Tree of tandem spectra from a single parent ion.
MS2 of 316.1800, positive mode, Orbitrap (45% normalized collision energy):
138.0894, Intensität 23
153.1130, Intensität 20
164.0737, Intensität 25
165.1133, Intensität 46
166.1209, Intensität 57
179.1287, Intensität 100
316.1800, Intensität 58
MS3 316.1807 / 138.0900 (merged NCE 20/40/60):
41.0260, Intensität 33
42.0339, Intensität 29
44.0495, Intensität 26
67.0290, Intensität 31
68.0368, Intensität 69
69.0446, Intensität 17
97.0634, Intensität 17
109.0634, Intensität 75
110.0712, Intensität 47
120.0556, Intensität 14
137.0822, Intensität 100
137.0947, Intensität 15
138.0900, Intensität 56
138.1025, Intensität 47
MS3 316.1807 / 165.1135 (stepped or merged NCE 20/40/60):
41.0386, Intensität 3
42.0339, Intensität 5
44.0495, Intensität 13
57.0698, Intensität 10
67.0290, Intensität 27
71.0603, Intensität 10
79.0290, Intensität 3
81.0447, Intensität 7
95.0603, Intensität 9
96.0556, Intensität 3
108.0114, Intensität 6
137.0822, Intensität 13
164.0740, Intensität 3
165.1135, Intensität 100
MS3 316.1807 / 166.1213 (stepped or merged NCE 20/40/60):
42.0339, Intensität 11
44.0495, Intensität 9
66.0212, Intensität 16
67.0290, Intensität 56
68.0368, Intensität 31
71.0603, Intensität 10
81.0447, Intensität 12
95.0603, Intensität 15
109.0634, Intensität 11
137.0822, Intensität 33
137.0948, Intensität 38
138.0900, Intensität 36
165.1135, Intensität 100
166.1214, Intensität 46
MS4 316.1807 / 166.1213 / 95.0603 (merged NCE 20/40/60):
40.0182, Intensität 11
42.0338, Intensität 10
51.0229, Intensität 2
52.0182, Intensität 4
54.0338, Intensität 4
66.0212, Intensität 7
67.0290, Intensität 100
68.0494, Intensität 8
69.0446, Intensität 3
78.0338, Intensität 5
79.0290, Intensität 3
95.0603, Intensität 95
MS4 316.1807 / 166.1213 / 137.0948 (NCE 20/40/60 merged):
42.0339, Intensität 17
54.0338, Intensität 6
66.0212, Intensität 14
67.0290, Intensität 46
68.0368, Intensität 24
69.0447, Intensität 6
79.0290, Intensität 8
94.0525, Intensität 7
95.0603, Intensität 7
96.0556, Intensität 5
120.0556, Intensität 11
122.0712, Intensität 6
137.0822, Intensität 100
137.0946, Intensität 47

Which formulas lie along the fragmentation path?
C13H26N5O2S+, minus C7H16NO2S gives C6H10N4+
C13H26N5O2S+, minus C5H13NO2S gives C8H13N4+
C13H26N5O2S+, minus C5H12NO2S gives C8H14N4+, minus C3H7N2 gives C5H7N2+
C13H26N5O2S+, minus C5H12NO2S gives C8H14N4+, minus CH3N gives C7H11N3+
Adduct	[M+H]+
Formula	C13H25N5O2S
Smiles	CCCCS(=O)(=O)NCCNc1cc(NCC)nc(C)n1
